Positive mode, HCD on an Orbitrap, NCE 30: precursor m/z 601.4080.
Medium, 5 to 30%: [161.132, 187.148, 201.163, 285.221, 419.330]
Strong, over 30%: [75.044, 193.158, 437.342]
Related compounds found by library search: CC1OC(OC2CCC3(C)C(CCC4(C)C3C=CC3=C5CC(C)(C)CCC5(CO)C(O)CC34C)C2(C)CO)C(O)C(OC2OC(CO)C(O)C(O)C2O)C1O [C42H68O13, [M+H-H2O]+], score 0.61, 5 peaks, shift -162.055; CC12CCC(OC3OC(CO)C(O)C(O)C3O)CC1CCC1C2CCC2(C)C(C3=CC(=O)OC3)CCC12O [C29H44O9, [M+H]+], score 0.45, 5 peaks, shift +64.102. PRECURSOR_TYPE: [M+H-H2O]+. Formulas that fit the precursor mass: C36H58O8 (-3.0 ppm), C32H54F4N4O3 (-3.1 ppm), C29H60F2N2O7S (+3.8 ppm); 107 CHNOPSFCl formulas within 5 ppm. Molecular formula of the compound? C36H58O8. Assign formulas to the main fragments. 437.342 C30H45O2+, 201.163 C15H21+, 193.158 C13H21O+, 187.148 C14H19+, 75.044 C3H7O2+. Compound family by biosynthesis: Terpenoids; Triterpenoids. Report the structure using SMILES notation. CC1OC(OC2CCC3(C)C(CCC4(C)C3C=CC35OCC6(CCC(C)(C)CC63)C(O)CC45C)C2(C)CO)C(O)C(O)C1O.
